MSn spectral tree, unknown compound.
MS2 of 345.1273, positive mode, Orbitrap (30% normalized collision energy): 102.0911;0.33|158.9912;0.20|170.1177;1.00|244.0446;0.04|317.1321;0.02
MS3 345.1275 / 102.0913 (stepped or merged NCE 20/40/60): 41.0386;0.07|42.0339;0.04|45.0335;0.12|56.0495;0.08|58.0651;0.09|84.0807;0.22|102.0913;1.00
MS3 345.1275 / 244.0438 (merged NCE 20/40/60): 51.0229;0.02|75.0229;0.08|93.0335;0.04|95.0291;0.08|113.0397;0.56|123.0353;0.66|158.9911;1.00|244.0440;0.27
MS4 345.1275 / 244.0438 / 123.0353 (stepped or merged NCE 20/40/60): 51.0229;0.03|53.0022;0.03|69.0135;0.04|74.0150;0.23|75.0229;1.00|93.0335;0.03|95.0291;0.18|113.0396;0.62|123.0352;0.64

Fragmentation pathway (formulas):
C15H22FN2O4S+, minus C10H10FNO3S gives C5H12NO+
C15H22FN2O4S+, minus C5H11NO gives C10H11FNO3S+, minus C7H2FO gives C3H9NO2S+
Adduct	[M+H]+
Formula	C15H21FN2O4S
Smiles	CC1CN(C(=O)CCCNS(=O)(=O)c2ccc(F)cc2)CCO1
